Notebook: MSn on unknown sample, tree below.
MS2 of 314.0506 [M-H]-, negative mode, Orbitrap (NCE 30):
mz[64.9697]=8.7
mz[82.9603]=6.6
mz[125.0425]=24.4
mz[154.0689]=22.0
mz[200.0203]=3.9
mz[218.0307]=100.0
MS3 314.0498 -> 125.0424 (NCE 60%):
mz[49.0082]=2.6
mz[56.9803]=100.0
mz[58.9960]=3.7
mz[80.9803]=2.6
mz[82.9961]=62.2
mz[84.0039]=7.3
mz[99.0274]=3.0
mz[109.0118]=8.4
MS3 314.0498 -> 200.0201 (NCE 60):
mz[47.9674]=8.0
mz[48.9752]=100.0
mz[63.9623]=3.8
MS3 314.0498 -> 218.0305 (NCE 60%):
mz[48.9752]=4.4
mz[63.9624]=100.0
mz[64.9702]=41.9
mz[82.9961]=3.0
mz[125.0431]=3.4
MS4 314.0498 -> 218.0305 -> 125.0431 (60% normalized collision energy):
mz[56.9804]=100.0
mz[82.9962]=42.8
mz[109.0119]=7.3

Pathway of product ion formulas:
C11H15F3NO2S2- -(C3H5F3O)-> C8H10NOS2-
C11H15F3NO2S2- -(C3H3F3)-> C8H12NO2S2- -(CH3NO2S)-> C7H9S-
Q: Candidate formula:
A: C11H16F3NO2S2
Q: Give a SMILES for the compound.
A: CC(C)(CNS(=O)(=O)CCC(F)(F)F)c1ccsc1
